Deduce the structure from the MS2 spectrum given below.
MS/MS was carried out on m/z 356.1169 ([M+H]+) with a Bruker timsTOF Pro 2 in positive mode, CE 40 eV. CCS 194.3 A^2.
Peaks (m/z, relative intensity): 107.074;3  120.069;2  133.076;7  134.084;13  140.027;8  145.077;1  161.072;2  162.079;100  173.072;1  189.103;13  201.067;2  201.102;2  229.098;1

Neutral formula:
C19H18ClN3O2
What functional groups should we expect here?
lactam, aniline nitrogen, benzene ring, aryl chloride
Structure, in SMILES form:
O=C1CCc2cc(NC3CCN(c4cccc(Cl)c4)C3=O)ccc2N1
